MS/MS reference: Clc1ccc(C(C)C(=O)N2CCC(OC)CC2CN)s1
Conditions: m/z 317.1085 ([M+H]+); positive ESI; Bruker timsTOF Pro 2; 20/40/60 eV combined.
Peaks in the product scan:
317.110 100
144.988 64
285.083 32
300.083 28
110.019 16
256.057 12
109.011 12
96.081 7
128.107 4
174.014 3
113.108 2
299.099 2
